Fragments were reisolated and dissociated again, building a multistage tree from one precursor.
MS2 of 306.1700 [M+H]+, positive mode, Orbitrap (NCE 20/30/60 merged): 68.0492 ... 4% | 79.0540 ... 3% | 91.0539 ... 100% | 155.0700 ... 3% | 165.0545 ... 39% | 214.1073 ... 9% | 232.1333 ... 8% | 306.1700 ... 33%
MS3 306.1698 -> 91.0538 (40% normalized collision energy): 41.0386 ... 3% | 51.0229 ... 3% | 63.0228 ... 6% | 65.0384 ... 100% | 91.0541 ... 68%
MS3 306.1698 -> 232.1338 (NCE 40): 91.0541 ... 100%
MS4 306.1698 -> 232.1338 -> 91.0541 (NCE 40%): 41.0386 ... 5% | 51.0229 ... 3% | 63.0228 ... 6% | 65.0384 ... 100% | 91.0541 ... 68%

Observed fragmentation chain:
C17H24NO4+ -(C10H17NO4)-> C7H7+
C17H24NO4+ -(C3H6O2)-> C14H18NO2+ -(C7H11NO2)-> C7H7+
1. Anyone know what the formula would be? C17H23NO4
2. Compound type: Carboxylic acids and derivatives
3. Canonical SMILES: CCOC(=O)C1CCC(C(=O)OCC)N1Cc1ccccc1
